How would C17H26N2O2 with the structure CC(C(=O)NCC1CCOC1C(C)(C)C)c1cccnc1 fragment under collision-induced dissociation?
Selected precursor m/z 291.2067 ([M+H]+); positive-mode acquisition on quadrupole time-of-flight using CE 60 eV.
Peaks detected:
134.0606;162 C8H8NO+
106.0655;1000 C7H8N+
80.0487;26 C5H6N+
79.0542;70 C6H7+
79.0410;81 C5H5N+
78.0338;147 C5H4N+
77.0385;110 C6H5+
CCS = 172.9
